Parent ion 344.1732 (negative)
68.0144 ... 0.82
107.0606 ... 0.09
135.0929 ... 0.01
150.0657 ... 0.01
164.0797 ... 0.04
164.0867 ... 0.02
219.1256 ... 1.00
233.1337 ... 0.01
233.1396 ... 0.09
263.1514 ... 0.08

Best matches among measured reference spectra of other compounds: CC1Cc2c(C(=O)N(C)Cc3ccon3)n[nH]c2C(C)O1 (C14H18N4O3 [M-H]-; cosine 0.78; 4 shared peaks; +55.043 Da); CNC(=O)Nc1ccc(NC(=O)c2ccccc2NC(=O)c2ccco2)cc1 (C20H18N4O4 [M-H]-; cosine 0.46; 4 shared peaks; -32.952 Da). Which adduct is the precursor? [M-H]-. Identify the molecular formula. C17H23N5O3. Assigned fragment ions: 263.1514 C13H19N4O2-; 233.1396 C12H17N4O-; 219.1256 C11H15N4O-; 107.0606 C6H7N2-; 68.0144 C3H2NO-. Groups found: amide; tertiary amine; piperazine; pyrazole. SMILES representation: C(=O)(c1n[nH]c2c1CC(C)OC2C)N1CCN(Cc2ccon2)CC1. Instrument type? Bruker timsTOF Pro 2. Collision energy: 40 eV. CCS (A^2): 192.7.
